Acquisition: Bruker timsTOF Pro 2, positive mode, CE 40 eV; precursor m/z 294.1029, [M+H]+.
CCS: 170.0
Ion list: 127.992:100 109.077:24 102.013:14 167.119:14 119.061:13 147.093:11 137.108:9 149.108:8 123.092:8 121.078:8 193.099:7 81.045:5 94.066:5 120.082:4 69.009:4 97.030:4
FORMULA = C12H15N5O2S
SMILES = CCn1cc(C2OCCC2C(=O)Nc2nncs2)cn1
NAME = (2S,3S)-2-(1-ethyl-1H-pyrazol-4-yl)-N-(1,3,4-thiadiazol-2-yl)oxolane-3-carboxamide
